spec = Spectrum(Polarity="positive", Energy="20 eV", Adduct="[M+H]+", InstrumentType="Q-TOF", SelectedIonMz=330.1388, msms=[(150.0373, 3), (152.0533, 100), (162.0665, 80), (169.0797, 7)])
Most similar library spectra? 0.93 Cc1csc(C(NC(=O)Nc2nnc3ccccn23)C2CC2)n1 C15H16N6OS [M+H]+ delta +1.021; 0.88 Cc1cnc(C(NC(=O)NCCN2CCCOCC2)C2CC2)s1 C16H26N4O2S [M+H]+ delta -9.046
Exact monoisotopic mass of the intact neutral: 329.1310
Give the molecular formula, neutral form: C16H19N5OS
Give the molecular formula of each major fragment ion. 169.0797 C8H13N2S+; 162.0665 C8H8N3O+; 152.0533 C8H10NS+
Q: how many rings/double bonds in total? 10
Structure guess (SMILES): Cc1csc(C(NC(=O)Nc2cnc(C3CC3)nc2)C2CC2)n1
